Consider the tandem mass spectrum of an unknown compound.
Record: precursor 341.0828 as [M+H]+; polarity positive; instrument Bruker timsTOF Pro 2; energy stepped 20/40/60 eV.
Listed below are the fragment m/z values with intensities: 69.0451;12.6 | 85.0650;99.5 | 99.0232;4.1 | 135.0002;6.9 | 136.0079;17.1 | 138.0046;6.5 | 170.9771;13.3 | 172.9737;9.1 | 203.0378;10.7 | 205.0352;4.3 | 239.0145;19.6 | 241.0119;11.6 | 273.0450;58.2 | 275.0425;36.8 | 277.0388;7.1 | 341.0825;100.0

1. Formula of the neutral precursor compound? C16H18Cl2N2O2
2. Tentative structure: CC(C)CC(=O)OC(Cn1ccnc1)c1ccc(Cl)cc1Cl
